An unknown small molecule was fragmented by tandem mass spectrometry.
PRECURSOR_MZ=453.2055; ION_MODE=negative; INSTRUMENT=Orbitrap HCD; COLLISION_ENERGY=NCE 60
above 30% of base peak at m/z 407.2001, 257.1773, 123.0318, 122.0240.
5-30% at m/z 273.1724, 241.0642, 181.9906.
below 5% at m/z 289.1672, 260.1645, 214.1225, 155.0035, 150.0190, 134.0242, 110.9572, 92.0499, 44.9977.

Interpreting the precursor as [M+HCOO]- gives M = 453.2055 - 44.9982, i.e. 408.2073 Da.
Formula: C21H32N2O4S, -2.4 ppm, RDBE 7 (one of 47 candidates at 5 ppm).
Proposed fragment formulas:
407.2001 C21H31N2O4S-, loss of formic acid from the adduct (CH2O2)
241.0642 C10H13N2O3S-, loss of C12H20O3
214.1225 C14H16NO-, loss of C8H17NO5S
181.9906 C7H4NO3S-, loss of C15H29NO3
Possible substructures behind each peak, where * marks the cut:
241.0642 *Nc1ccc(S(=O)(=O)N2CCOCC2)cc1
214.1225 *CC1CCC(C(=O)Nc2ccc(*)cc2)CC1
181.9906 *C(=O)Nc1ccc(S(*)(=O)=O)cc1
Best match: C1CN(S(=O)(=O)c2ccc(NC(=O)C3CCC(CCCC)CC3)cc2)CCO1 [C21H32N2O4S]
